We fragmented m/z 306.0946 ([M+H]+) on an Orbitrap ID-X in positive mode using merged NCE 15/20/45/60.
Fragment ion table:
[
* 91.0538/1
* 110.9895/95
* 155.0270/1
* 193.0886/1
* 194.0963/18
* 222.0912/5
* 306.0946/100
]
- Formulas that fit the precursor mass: C19H15NOS (-0.4 ppm), C7H15F3N5O3P (+2.8 ppm), C16H13F2NO3 (+3.2 ppm); 25 CHNOPSFCl formulas within 5 ppm
- Neutral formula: C19H15NOS
- Exercise: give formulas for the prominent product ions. 222.0912 C15H12NO+; 194.0963 C14H12N+; 110.9895 C5H3OS+
- Present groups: amide, benzene ring, thiophene
- Top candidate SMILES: O=C(c1cccs1)N1c2ccccc2CCc2ccccc21
